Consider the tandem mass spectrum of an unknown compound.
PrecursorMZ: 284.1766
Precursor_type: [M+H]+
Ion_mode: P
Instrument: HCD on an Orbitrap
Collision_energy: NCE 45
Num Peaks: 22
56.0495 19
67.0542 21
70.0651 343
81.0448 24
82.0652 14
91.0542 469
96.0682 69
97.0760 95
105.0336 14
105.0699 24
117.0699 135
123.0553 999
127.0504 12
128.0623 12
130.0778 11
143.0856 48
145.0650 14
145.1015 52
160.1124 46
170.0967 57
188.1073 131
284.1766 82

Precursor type [M+H]+; M(neutral) = 284.1766 - 1.0073 = 283.1693 Da.
The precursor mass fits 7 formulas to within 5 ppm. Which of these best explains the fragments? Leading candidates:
C14H22FN3O2 -1.0 ppm, 90%
C15H26NO2P -2.8 ppm, 44%
C17H21N3O +3.0 ppm, 100%
C7H19F2N9O +4.5 ppm, 41%
C17H21N3O (+3.0 ppm, RDBE 9) gives the best fit to the product ions.
Annotated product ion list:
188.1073 C12H14NO+, loss of C5H8N2
123.0553 C6H7N2O+, loss of C11H15N
117.0699 C9H9+, loss of C8H13N3O
97.0760 C5H9N2+, loss of C12H13NO
96.0682 C5H8N2+, loss of C12H14NO
91.0542 C7H7+, loss of C10H15N3O; benzyl/tropylium
70.0651 C4H8N+, loss of C13H14N2O; pyrrolinium (proline/pyrrolidine immonium)
Structural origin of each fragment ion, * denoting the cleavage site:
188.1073 *C(=O)N1CCCC1Cc1ccccc1
123.0553 *C(=O)c1cc(C)nn1C
117.0699 *CC(*)Cc1ccccc1
97.0760 *c1cc(C)nn1C
So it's Cc1cc(C(=O)N2CCCC2Cc2ccccc2)n(C)n1, which fits C17H21N3O.
